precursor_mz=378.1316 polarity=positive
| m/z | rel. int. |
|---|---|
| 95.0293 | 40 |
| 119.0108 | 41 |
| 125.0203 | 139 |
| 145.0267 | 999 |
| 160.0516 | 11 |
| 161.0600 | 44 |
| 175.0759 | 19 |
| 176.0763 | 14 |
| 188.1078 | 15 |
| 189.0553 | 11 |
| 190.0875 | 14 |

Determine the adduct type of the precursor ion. [M+H]+. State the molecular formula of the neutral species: C20H18F3NO3. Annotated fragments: 161.0600 C10H9O2+; 145.0267 C7H4F3+; 125.0203 C7H3F2+; 95.0293 C6H4F+. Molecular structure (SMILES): CCc1cc2c(CN(C)Cc3cc(F)c(F)c(F)c3)cc(=O)oc2cc1O. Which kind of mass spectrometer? Bruker timsTOF Pro 2. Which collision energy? 60 eV. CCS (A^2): 185.5.
